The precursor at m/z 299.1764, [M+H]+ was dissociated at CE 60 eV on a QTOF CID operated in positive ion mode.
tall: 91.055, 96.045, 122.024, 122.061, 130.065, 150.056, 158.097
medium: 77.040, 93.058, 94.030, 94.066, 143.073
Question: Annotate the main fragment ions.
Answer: 158.097 C11H12N+, 150.056 C8H8NO2+, 143.073 C10H9N+, 130.065 C9H8N+, 122.061 C7H8NO+, 122.024 C6H4NO2+, 96.045 C5H6NO+, 91.055 C7H7+
Question: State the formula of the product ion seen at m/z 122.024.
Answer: C6H4NO2+
Question: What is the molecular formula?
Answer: C18H22N2O2
Question: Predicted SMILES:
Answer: Cc1cccc(C(C)C)c1NC(=O)c1coc(C2CCC2)n1
